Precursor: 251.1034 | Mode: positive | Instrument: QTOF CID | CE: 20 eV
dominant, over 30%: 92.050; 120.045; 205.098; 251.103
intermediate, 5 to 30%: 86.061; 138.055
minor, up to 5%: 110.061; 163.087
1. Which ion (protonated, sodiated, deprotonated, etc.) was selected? [M+H]+
2. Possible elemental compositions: C12H20ClFS (+1.2 ppm), C9H15FN2O5 (-1.5 ppm), C12H14N2O4 (+3.1 ppm), C10H16F2N2OS (+3.9 ppm), C13H15FN2S (+8.5 ppm); 15 CHNOPSFCl formulas within 10 ppm
3. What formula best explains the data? C12H14N2O4
4. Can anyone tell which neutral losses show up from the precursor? CH2O2 (formic acid (or H2O + CO)) to 205.098
5. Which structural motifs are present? carboxylic acid; amide; pyridine; morpholine
6. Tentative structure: Cc1cccnc1C(=O)N1CCOC(C(=O)O)C1
